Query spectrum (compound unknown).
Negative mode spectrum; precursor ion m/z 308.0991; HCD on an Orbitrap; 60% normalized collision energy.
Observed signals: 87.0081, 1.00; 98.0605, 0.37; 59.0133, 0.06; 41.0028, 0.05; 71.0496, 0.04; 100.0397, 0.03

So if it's [M-H]-, the molecule itself is 308.0991 + 1.0073 = 309.1064 Da.
Mass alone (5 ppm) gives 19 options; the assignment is C11H19NO9, error +1.3 ppm, RDBE 3.
Here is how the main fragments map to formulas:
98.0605 C5H8NO-, loss of C6H10O8
87.0081 C3H3O3-, loss of C8H15NO6
71.0496 C4H7O-, loss of C7H11NO8
59.0133 C2H3O2-, loss of C9H15NO7; acetate or sugar cross-ring ion
41.0028 C2HO-, loss of C9H17NO8
Cleaved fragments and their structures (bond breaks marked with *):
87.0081 *CC(*)(O)C(=O)O
59.0133 *C(O)CO
Top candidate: N-acetylneuraminic acid, C11H19NO9, SMILES CC(=O)NC1C(O)CC(O)(C(=O)O)OC1C(O)C(O)CO
Which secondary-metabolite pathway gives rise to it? Carbohydrates > Aminosugars and aminoglycosides
